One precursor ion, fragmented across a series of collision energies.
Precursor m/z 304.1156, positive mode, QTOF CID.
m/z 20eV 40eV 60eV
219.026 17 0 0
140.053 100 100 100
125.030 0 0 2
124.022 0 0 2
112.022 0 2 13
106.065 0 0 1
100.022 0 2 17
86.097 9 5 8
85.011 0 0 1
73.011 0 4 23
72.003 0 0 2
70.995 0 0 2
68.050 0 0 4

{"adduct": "[M+H]+", "fragments": "219.026 C7H11N2O2S2+; 140.053 C7H10NS+; 100.022 C4H6NS+", "formula": "C12H21N3O2S2", "smiles": "Cc1csc(C(C)(C)NS(=O)(=O)N2CCCC2C)n1"}
